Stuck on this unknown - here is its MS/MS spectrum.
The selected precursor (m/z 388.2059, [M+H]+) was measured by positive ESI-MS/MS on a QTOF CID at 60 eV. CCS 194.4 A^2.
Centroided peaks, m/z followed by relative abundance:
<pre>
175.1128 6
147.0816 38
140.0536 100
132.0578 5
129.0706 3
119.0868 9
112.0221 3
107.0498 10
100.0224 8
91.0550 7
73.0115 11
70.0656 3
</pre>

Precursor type [M+H]+; M(neutral) = 388.2059 - 1.0073 = 387.1986 Da.
Taking C21H29N3O2S from the 70 candidates at 10 ppm (+1.5 ppm error, RDBE 9).
Subformula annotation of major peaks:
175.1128 C12H15O+, loss of C9H15N3OS
147.0816 C10H11O+, loss of C11H19N3OS
140.0536 C7H10NS+, loss of C14H20N2O2
129.0706 C10H9+, loss of C11H21N3O2S
119.0868 C9H11+, loss of C12H19N3O2S
107.0498 C7H7O+, loss of C14H23N3OS
100.0224 C4H6NS+, loss of C17H24N2O2
91.0550 C7H7+, loss of C14H23N3O2S; benzyl/tropylium
70.0656 C4H8N+, loss of C17H22N2O2S; pyrrolinium (proline/pyrrolidine immonium)
Likely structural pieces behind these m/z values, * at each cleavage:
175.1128 *CCCC(*)c1ccc(OCC)cc1
147.0816 *CC(*)c1ccc(OCC)cc1
140.0536 *C(C)(C)c1ncc(C)s1
107.0498 *COc1ccc(*)cc1
Which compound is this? 1-[2-(4-ethoxyphenyl)pyrrolidin-1-yl]-2-{[2-(5-methyl-1,3-thiazol-2-yl)propan-2-yl]amino}ethan-1-one, C21H29N3O2S, SMILES CCOc1ccc(C2CCCN2C(=O)CNC(C)(C)c2ncc(C)s2)cc1.
